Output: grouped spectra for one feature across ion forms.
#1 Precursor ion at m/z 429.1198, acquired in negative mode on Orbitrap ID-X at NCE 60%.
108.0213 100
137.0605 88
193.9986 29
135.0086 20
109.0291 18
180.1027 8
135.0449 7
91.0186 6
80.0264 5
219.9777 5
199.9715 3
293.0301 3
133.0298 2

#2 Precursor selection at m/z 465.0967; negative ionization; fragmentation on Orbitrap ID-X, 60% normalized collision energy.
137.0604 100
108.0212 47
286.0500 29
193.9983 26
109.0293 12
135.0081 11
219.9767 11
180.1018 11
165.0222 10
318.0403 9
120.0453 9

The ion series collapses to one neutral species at 430.1271 from 429.1198 as [M-H]-; 430.1273 from 465.0967 as [M+Cl]-.
formula: C20H22ClF3N2O3
fragments: from the [M-H]- precursor, 219.9777 C8H2ClF3NO-; 193.9986 C7H4ClF3N-; 180.1027 C10H14NO2-; 137.0605 C8H9O2-; 135.0449 C8H7O2-
smiles: CCOc1cccc(OCCN(C)C)c1C(=O)Nc1ccc(Cl)c(C(F)(F)F)c1
